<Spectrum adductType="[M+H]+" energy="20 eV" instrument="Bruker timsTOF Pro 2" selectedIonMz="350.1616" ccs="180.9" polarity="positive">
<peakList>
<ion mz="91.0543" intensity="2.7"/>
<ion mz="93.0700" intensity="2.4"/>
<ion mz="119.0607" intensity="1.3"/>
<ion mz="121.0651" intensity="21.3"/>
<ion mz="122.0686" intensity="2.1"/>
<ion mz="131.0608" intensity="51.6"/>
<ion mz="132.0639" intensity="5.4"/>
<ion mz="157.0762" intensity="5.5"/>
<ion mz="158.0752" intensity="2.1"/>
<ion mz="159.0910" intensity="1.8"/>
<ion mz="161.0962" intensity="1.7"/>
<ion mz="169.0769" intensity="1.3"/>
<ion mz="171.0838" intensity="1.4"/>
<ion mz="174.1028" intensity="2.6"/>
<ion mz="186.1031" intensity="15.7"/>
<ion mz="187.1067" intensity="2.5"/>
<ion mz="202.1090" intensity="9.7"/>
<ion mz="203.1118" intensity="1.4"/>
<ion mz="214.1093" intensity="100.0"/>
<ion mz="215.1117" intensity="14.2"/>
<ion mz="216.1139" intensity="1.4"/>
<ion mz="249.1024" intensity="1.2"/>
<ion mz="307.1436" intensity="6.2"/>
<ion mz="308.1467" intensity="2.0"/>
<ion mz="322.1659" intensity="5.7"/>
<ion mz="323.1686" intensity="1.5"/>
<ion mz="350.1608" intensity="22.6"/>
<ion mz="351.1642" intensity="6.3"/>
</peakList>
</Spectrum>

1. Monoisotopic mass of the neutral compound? 349.1539
2. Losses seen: CO (carbon monoxide) to 322.1659
3. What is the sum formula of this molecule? C19H19N5O2
4. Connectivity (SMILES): Cc1ccc(OCC(=O)Nc2ccccc2-c2nnnn2C2CC2)cc1
5. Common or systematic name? N-[2-(1-cyclopropyl-1H-1,2,3,4-tetrazol-5-yl)phenyl]-2-(4-methylphenoxy)acetamide
